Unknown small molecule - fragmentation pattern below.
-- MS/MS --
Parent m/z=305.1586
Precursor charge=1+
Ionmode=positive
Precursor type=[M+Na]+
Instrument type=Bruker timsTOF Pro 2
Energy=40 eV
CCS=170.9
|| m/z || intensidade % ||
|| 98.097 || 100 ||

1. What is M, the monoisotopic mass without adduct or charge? 282.1692
2. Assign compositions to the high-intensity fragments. 98.097 C6H12N+
3. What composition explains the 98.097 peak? C6H12N+
4. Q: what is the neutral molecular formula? C13H22N4O3
5. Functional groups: methoxy; urea
6. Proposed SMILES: CCNC(=O)N1CCCCCC1c1noc(COC)n1
